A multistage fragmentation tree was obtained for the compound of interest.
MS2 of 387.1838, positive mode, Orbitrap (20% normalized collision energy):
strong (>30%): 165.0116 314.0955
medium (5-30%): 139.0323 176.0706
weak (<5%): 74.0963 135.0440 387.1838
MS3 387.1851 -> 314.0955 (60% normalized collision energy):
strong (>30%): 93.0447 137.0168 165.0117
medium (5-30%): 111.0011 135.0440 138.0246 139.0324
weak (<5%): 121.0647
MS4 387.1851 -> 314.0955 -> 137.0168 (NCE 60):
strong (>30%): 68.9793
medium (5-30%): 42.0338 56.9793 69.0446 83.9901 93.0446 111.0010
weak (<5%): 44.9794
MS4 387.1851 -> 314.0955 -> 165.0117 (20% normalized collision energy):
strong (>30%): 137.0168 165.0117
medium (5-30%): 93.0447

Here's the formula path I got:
C20H27N4O2S+ -(C4H11N)-> C16H16N3O2S+ -(C10H11NO2)-> C6H5N2S+
C20H27N4O2S+ -(C4H11N)-> C16H16N3O2S+ -(C9H11NO)-> C7H5N2OS+
1. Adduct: [M+H]+
2. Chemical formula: C20H26N4O2S
3. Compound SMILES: CCN(CC)C(CNC(=O)c1sc2nccn2c1C)c1cccc(OC)c1
